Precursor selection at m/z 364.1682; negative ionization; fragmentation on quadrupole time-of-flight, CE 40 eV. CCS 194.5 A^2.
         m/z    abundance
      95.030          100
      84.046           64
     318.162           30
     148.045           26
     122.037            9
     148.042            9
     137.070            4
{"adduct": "[M+HCOO]-", "formula": "C17H22FN3O2", "smiles": "O=C(NCc1cccc(F)c1)NC1CCN(C(=O)C2CC2)CC1"}
